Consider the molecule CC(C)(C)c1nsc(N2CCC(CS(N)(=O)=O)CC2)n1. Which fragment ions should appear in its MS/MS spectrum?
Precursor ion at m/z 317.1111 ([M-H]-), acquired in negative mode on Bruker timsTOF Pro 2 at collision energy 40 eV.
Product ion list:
61.971	4	NOS-
63.964	3	O2S-
78.974	9	HNO2S-
79.982	100	H2NO2S-
121.077	12
156.060	4	C6H10N3S-
236.124	4	C12H18N3S-
317.112	3	C12H21N4O2S2-
Ion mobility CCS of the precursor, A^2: 185.9
